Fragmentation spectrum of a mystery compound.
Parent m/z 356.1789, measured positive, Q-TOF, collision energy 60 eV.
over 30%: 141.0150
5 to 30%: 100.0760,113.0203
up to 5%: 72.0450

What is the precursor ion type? [M+H]+
Composition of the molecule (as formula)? C17H23F2N3O3
Deduced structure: CC(C)C(NC(=O)c1c(F)cccc1F)C(=O)NCCC(=O)N(C)C
Identity: 2-[(2,6-difluorophenyl)formamido]-N-[2-(dimethylcarbamoyl)ethyl]-3-methylbutanamide
